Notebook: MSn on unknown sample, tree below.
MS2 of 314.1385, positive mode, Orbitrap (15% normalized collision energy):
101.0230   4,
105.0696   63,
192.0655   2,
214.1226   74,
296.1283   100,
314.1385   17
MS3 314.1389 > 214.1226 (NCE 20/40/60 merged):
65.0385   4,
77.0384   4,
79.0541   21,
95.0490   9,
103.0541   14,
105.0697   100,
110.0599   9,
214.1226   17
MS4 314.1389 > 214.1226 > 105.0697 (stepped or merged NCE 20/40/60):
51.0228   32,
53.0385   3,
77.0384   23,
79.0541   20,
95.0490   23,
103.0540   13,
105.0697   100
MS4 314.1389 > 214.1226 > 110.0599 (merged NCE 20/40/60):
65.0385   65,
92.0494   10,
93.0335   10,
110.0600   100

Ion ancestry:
C18H20NO4+ -(C4H4O3)-> C14H16NO+ -(C6H7NO)-> C8H9+
C18H20NO4+ -(C4H4O3)-> C14H16NO+ -(C8H8)-> C6H8NO+
Q: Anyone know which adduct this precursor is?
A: [M+H]+
Q: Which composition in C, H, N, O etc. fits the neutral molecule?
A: C18H19NO4
Q: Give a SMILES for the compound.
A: C(CC(=O)O)C(=O)Nc1cccc(OCCc2ccccc2)c1
